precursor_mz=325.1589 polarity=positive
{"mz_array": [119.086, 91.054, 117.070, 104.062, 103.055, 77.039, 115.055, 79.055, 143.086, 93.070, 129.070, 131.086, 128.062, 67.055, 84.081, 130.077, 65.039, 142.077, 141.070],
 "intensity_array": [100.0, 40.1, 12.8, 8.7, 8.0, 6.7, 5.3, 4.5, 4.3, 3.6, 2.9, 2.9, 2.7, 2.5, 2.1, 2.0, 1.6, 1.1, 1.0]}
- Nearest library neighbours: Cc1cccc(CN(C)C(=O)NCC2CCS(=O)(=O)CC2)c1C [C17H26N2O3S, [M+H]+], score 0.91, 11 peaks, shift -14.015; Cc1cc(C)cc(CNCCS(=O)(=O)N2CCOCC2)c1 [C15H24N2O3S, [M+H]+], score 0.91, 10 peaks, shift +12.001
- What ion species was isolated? [M+H]+
- Formula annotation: C16H24N2O3S
- Calculated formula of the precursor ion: C16H25N2O3S+
- Substructures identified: amide, sulfonamide, benzene ring
- Structural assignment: CNS(=O)(=O)CC(=O)NCC1(c2ccc(C)c(C)c2)CCC1
- Instrument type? Bruker timsTOF Pro 2
- Energy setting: 60 eV
- Collision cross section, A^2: 176.9
